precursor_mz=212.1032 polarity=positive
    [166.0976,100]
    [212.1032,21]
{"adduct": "[M+H]+", "formula": "C9H13N3O3", "fragments": "166.0976 C8H12N3O+", "smiles": "O=C(O)Cn1nc2n(c1=O)CCCCC2", "instrument": "Orbitrap ID-X", "collision_energy": "20% (normalized)"}
